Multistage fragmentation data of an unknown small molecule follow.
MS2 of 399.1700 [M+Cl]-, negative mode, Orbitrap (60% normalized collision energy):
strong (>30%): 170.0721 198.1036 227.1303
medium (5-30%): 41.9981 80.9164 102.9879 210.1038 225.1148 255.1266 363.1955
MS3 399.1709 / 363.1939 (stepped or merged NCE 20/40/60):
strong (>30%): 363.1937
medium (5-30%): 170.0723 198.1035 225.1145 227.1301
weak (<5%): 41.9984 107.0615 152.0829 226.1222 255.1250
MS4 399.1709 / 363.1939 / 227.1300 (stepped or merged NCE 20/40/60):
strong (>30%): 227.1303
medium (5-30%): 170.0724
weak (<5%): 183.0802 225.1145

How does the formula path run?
C20H24ClN6O-, minus ClH gives C20H23N6O-, minus C7H8N2O gives C13H15N4-
Q: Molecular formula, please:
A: C20H24N6O
Q: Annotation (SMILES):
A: CC(C)(C(=O)N1CCC(c2nc(-c3ccccc3)n[nH]2)CC1)c1cnc[nH]1
